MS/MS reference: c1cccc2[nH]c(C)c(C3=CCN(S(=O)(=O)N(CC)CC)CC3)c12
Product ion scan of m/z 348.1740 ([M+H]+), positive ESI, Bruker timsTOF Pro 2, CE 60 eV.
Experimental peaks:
| m/z | rel. int. |
|---|---|
| 130.066 | 35 |
| 144.081 | 37 |
| 154.066 | 45 |
| 155.073 | 43 |
| 167.074 | 100 |
| 168.080 | 90 |
| 169.085 | 50 |
| 182.094 | 59 |
